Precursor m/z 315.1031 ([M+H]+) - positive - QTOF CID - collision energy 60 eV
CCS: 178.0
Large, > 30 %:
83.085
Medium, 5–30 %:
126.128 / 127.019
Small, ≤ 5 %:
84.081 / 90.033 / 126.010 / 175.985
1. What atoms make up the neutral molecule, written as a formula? C15H20Cl2N2O
2. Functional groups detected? amide, tertiary amine, benzene ring, aryl chloride
3. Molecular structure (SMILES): c1(Cl)ccc(Cl)cc1NC(=O)CN(C)C1CCCCC1
